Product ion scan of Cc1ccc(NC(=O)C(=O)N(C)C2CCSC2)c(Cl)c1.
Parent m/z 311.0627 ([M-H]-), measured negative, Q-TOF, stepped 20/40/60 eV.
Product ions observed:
|mass/charge|abundance|Annotation|
|:-:|:-:|:-:|
|311.0627|100|C14H16ClN2O2S-|
|277.0750|72|C14H14ClN2O2-|
|166.0062|19|C8H5ClNO-|
|265.0766|12|C13H14ClN2O2-|
|116.0531|7|C5H10NS-|
|140.0266|7|C7H7ClN-|
|82.0662|2|C5H8N-|
CCS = 174.5
